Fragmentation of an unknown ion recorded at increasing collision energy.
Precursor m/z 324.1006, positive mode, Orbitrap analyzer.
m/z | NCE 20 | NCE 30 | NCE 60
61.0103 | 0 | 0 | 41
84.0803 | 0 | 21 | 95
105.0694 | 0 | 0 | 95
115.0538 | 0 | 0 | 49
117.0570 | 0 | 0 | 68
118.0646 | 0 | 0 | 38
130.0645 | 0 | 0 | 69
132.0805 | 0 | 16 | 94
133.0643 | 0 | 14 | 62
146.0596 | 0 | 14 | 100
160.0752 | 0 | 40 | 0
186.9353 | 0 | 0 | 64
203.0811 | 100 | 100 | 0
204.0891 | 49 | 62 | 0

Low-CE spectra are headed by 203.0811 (C11H11N2O2+); high-CE spectra are headed by 146.0596 (C9H8NO+).
1. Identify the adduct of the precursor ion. [M+H]+
2. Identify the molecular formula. C14H17N3O4S
3. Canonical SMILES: c1(C2CC(=O)NC(=O)C2)ccc(NS(=O)(=O)N2CCC2)cc1
4. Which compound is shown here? N-[4-(2,6-dioxopiperidin-4-yl)phenyl]azetidine-1-sulfonamide
